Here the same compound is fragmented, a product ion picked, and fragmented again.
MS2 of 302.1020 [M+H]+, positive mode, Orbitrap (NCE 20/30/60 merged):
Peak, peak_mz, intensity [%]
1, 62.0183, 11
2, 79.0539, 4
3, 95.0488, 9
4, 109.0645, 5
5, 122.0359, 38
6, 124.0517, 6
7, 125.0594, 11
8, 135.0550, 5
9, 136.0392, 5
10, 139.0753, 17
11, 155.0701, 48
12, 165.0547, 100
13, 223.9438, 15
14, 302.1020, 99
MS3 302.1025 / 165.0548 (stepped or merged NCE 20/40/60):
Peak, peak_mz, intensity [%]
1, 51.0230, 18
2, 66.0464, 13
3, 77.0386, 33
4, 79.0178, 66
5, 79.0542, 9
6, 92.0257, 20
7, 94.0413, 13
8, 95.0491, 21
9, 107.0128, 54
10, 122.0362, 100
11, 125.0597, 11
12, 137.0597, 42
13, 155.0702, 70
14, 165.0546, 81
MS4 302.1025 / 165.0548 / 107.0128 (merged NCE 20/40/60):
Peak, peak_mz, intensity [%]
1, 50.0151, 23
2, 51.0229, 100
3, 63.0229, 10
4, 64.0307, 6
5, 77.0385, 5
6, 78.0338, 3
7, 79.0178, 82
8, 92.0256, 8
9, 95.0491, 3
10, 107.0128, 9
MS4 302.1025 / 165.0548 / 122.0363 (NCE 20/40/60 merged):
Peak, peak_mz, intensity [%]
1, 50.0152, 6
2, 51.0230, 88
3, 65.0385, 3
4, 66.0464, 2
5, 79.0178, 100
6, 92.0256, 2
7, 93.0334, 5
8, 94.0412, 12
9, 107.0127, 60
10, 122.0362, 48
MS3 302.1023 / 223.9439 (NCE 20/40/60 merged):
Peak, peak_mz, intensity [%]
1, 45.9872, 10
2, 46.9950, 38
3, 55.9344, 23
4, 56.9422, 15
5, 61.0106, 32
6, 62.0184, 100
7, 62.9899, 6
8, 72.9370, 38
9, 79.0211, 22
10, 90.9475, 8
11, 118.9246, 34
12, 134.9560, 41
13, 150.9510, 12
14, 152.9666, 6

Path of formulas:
C16H16NO5+, minus C7H7NO2 gives C9H9O3+, minus C3H6O gives C6H3O2+
C16H16NO5+, minus C7H7NO2 gives C9H9O3+, minus C2H3O gives C7H6O2+
{"formula": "C16H15NO5", "smiles": "COc1cc(OC)cc(C(=O)Nc2ccc3c(c2)OCO3)c1", "name": "N-(1,3-benzodioxol-5-yl)-3,5-dimethoxybenzamide"}
